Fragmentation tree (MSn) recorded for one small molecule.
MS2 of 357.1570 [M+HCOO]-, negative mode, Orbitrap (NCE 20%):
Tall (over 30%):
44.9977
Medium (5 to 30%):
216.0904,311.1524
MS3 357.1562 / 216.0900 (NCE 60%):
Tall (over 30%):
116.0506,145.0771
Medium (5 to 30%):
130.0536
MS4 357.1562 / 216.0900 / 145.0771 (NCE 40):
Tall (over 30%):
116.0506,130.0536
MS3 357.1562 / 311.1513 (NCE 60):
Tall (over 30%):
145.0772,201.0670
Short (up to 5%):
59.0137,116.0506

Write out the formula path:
C18H21N4O4-, minus C6H9N2O2 gives C12H12N2O2-, minus C3H3O2 gives C9H9N2-
C18H21N4O4-, minus CH2O2 gives C17H19N4O2-
- Proposed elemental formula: C17H20N4O2
- Tentative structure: CC(=O)Nc1c(OCc2cncn2C)n(C)c2c(C)cccc12
